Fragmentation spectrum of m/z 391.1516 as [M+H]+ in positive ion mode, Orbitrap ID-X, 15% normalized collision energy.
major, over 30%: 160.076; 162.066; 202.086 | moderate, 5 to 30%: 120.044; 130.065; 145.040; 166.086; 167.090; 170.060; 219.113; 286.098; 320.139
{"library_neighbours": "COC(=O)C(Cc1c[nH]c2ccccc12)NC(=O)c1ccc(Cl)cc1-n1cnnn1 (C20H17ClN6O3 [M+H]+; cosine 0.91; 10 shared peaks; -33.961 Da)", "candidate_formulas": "C22H21F3O3 (+0.1 ppm), C20H23F5S (+0.7 ppm), C20H18N6O3 (+0.7 ppm), C14H24Cl2N8O (-1.8 ppm); 65 CHNOPSFCl formulas within 5 ppm", "formula": "C20H18N6O3", "fragments": "219.113 C12H15N2O2+; 202.086 C12H12NO2+; 170.060 C11H8NO+; 166.086 C9H12NO2+; 160.076 C10H10NO+; 130.065 C9H8N+; 120.044 C7H6NO+", "diagnostic_ions": "130.065 = indolylmethyl (quinolinium)", "class": "Benzene and substituted derivatives", "smiles": "COC(=O)C(Cc1c[nH]c2ccccc12)NC(=O)c1ccccc1-n1cnnn1"}
